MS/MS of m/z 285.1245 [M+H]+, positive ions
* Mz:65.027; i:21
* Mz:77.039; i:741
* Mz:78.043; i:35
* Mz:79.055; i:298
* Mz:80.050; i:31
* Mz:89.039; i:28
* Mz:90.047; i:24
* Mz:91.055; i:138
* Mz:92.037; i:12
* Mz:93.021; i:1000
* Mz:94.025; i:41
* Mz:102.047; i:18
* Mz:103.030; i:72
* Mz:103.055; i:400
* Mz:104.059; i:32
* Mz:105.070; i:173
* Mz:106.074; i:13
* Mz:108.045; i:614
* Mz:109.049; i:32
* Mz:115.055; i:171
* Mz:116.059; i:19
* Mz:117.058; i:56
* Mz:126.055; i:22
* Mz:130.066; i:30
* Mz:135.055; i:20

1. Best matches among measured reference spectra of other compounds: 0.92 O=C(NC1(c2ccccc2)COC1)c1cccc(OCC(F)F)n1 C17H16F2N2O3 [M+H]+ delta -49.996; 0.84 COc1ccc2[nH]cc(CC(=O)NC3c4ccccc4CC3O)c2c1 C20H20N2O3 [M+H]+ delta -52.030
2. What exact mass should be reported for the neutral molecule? 284.1161
3. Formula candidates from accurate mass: C16H16N2O3 (+4.0 ppm), C10H18F2N2O5 (-4.1 ppm), C14H18F2N2S (+4.7 ppm); 31 CHNOPSFCl formulas within 10 ppm
4. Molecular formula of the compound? C16H16N2O3
5. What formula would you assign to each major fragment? 108.045 C6H6NO+, 103.055 C8H7+, 93.021 C5H3NO+, 79.055 C6H7+, 77.039 C6H5+
6. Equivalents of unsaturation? 10
7. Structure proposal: C1(NC(=O)c2cccc(OC)n2)(c2ccccc2)COC1
8. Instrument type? Bruker timsTOF Pro 2
9. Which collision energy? 60 eV
10. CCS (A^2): 162.3
